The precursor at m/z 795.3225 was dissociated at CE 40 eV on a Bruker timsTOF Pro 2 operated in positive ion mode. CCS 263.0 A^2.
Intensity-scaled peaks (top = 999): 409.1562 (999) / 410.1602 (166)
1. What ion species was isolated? [2M+Na]+
2. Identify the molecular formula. C21H26N2O3S
